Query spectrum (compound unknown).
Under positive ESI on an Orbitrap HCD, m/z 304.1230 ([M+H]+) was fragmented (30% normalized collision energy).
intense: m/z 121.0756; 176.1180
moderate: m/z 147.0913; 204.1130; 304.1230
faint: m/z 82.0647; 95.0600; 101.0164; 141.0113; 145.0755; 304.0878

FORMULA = C14H17N5OS
SMILES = O=C(CN1CCN(c2ccccn2)CC1)Nc1nccs1
